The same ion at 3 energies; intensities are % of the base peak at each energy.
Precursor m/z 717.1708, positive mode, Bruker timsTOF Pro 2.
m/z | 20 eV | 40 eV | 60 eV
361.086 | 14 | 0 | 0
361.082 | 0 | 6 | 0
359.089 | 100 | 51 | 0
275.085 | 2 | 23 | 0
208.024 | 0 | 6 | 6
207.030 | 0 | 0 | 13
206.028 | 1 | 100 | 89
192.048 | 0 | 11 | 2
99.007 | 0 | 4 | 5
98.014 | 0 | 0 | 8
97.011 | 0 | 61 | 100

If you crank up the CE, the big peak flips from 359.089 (C18H19N2O2S2+) to 97.011 (C5H5S+).
Q: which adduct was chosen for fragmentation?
[2M+H]+
Can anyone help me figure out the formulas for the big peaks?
359.089 C18H19N2O2S2+; 275.085 C14H15N2O2S+; 206.028 C10H8NO2S+; 192.048 C10H10NOS+; 97.011 C5H5S+
Molecular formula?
C18H18N2O2S2
Molecule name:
4-oxo-N-(prop-2-en-1-yl)-N-[(thiophen-2-yl)methyl]-2,3,4,5-tetrahydro-1,5-benzothiazepine-7-carboxamide
Predicted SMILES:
C=CCN(Cc1cccs1)C(=O)c1ccc2c(c1)NC(=O)CCS2
